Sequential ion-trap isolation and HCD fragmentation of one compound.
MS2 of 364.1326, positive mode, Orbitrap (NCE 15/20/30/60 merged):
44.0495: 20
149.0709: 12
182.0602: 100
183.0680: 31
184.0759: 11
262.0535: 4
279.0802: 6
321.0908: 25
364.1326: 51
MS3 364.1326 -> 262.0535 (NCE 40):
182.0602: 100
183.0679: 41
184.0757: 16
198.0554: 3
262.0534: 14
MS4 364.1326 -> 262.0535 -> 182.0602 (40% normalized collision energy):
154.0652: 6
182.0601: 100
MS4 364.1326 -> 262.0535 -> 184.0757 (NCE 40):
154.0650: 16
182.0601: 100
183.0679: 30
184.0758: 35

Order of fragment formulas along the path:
C17H22N3O4S+ -(C4H10N2O)-> C13H12NO3S+ -(CH4O2S)-> C12H8NO+
C17H22N3O4S+ -(C4H10N2O)-> C13H12NO3S+ -(CH2O2S)-> C12H10NO+
1. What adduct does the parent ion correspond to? [M+H]+
2. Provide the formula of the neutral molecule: C17H21N3O4S
3. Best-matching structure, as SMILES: CC(N)CC(=O)NCc1cccnc1Oc1cccc(S(C)(=O)=O)c1
